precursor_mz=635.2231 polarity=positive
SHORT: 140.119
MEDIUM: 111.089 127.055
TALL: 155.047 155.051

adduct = [2M+H]+
formula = C17H19NO3S
fragments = 127.055 C10H7+
smiles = c12ccccc1ccc(C(=O)N1CCS(=O)(=O)C(C)C1C)c2
instrument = Bruker timsTOF Pro 2
collision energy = 60 eV
ccs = 243.6
